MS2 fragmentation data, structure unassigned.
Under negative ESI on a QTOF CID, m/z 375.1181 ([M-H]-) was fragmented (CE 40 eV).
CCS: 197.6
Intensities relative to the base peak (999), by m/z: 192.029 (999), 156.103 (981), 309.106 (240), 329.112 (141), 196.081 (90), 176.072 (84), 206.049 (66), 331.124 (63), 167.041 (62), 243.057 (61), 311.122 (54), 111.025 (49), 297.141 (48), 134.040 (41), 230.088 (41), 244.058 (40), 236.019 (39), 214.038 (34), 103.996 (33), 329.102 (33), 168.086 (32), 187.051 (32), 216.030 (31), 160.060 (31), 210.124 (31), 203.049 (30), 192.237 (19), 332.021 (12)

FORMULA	C19H21FN2O3S
SMILES	c1(Cc2ccc(F)cc2)ncc(C(=O)N2CCCCC2CCC(=O)O)s1
